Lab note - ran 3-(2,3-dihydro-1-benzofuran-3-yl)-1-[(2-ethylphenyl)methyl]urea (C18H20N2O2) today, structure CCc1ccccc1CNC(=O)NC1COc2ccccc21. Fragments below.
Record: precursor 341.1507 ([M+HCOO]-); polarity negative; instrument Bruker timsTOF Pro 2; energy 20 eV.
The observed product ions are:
# high, 30-100%
295.145
# mid, 5-30%
134.061, 252.140
# low, 0-5%
135.045, 159.093
Ion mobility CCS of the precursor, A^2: 185.9
